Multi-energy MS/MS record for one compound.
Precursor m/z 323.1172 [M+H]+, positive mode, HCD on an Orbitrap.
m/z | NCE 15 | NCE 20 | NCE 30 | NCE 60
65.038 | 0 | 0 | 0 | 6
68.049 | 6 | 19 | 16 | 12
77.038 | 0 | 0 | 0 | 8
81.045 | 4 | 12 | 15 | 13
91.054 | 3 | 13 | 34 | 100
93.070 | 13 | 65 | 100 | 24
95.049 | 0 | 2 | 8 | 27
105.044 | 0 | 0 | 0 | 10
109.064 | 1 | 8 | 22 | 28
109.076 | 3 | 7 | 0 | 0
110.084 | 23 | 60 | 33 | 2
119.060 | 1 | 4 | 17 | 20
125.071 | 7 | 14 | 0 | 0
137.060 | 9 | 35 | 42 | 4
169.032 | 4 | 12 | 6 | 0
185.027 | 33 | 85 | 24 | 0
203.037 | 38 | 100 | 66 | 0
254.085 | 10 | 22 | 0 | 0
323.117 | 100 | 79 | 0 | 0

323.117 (C14H19N4O3S+) dominates at low energy and 91.054 (C7H7+) at high energy.
formula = C14H18N4O3S
smiles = COc1ccc(C)cc1S(=O)(=O)N1CCC(n2ccnn2)C1
